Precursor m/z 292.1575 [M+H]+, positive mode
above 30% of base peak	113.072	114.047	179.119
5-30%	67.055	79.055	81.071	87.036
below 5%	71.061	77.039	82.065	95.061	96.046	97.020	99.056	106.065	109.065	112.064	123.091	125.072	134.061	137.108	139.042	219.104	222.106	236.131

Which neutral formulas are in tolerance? C11H19F2N5O2 (-1.6 ppm), C14H18FN5O (+2.4 ppm), C11H22FN5OS (-9.2 ppm); 16 CHNOPSFCl formulas within 10 ppm
Chemical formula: C14H18FN5O
Fragmentation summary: 179.119 C10H15N2O+, 114.047 C4H5FN3+, 113.072 C5H9N2O+, 81.071 C6H9+, 67.055 C5H7+
Compound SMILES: CCc1nnc(CC2CCC(Nc3ncc(F)cn3)C2)o1
Which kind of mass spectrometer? Bruker timsTOF Pro 2
Which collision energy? 40 eV
CCS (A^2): 164.6
